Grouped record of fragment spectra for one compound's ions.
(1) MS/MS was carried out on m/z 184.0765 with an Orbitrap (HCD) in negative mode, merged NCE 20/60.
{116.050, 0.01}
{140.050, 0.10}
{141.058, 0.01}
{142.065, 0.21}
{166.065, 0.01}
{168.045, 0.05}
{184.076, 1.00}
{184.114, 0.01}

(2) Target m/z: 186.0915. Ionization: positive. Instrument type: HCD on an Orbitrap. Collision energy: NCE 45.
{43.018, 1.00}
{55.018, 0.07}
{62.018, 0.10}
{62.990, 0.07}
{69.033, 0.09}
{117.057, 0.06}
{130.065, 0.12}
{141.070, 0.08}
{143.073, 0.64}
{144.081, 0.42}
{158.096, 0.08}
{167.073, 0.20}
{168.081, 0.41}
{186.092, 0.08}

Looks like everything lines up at 185.0838 from 184.0765 as [M-H]-, 185.0842 from 186.0915 as [M+H]+ neutral.
{"formula": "C12H11NO", "fragments": "from the [M-H]- precursor, 168.045 C11H6NO-; 142.065 C10H8N-; 140.050 C10H6N-", "smiles": "CC(=O)C=Cc1c[nH]c2ccccc12"}
